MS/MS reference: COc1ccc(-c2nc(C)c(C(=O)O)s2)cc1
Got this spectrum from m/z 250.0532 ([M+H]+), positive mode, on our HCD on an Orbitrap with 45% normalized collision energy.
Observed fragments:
strong (>30%): 207.0349 235.0296 250.0529 191.0399
medium (5-30%): 163.0449 206.0634 134.0600 79.0211 73.0105
weak (<5%): 70.9949 151.0211 118.0650 126.0912 44.9794 69.0697
